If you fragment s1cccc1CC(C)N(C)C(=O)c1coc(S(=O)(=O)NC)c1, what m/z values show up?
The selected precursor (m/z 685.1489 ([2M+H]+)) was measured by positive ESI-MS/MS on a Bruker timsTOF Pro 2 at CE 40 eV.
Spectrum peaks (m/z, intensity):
High [above 30% of base peak]: 125.043 [C7H9S+]
Mid [5-30%]: 188.002 [C6H6NO4S+]; 97.011 [C5H5S+]
